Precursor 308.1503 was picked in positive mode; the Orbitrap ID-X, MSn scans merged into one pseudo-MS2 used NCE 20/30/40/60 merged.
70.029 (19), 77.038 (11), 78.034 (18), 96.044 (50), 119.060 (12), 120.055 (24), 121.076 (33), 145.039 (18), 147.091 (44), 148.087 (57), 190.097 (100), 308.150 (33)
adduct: [M+H]+
formula: C17H17N5O
fragments: 190.097 C10H12N3O+, 148.087 C8H10N3+, 147.091 C9H11N2+
diagnostic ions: 77.038 = phenyl
smiles: c1ccc(-c2noc(N3CCN(c4ccccn4)CC3)n2)cc1
name: 1-(3-PHENYL-1,2,4-OXADIAZOL-5-YL)-4-(PYRIDIN-2-YL)PIPERAZINE
